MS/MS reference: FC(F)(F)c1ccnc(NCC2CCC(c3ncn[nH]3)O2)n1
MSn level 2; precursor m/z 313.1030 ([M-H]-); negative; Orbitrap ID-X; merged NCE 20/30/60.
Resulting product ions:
41.0143 5
68.0251 3 C2H2N3-
68.9956 2 CF3-
92.0254 6 C4H2N3-
94.0408 6 C4H4N3-
96.0200 4 C3H2N3O-
108.0565 77 C5H6N3-
150.0667 2 C7H8N3O-
161.0334 3 C6H4F3N2-
162.0282 25 C5H3F3N3-
188.0439 4 C7H5F3N3-
204.0384 16 C7H5F3N3O-
244.0697 3 C10H9F3N3O-
295.0921 9 C12H10F3N6-
313.1026 100 C12H12F3N6O-
